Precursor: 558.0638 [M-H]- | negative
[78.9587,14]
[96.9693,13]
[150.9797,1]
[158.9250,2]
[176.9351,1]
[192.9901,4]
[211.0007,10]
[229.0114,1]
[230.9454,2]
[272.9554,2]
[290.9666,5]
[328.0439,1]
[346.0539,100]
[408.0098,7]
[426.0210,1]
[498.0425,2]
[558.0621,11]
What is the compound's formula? C15H23N5O14P2. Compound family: Nucleosides, nucleotides, and analogues > Purine nucleotides > Purine ribonucleotides. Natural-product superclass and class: Carbohydrates; Nucleosides; Purine nucleos(t)ides. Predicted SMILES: Nc1ncnc2c1ncn2C1OC(COP(=O)(O)OP(=O)(O)OCC(O)C(O)C(O)C=O)C(O)C1O. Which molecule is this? Adenosine 5'-diphosphoribose. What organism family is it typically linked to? Fabaceae. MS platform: Orbitrap ID-X. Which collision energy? NCE 30.
